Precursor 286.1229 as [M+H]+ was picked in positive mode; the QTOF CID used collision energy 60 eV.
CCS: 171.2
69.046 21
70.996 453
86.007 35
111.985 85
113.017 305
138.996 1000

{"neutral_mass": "285.1147", "candidate_formulas": "C12H19N3O3S (+3.2 ppm), C10H21FNO5P (+5.2 ppm), C7H20ClN7OS (+6.2 ppm); 29 CHNOPSFCl formulas within 10 ppm", "formula": "C12H19N3O3S", "fragments": "138.996 C5H3N2OS+; 113.017 C4H5N2S+; 111.985 C4H2NOS+; 86.007 C3H4NS+", "smiles": "CCOC(=O)Cc1csc(NC(=O)N(C)C(C)C)n1"}
